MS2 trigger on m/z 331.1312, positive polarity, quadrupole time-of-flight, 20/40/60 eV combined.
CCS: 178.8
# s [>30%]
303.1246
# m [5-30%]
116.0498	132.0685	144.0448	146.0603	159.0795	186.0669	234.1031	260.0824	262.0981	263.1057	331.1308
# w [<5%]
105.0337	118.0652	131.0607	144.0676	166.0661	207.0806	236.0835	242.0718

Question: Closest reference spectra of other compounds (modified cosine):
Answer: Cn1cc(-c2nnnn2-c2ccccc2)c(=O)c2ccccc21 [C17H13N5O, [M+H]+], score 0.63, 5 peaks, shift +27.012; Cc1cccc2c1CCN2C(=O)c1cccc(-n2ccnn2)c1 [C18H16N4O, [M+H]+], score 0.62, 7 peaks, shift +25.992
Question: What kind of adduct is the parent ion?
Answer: [M+H]+
Question: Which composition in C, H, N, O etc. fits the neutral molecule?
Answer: C18H14N6O
Question: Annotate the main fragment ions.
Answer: 262.0981 C16H12N3O+, 260.0824 C16H10N3O+, 242.0718 C16H8N3+, 234.1031 C15H12N3+, 186.0669 C10H8N3O+, 166.0661 C12H8N+, 144.0676 C9H8N2+, 105.0337 C7H5O+
Question: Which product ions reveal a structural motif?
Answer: 105.0337 = benzoyl
Question: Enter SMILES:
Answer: c1cn(-c2cccc(NC(=O)c3cccc(-n4ccnn4)c3)c2)cn1
